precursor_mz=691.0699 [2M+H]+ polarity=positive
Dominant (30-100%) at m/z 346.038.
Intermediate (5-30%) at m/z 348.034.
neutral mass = 345.0305
formula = C14H13F2NO3S2
precursor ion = C28H27F4N2O6S4+
instrument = Bruker timsTOF Pro 2
collision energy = 40 eV
ccs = 244.0
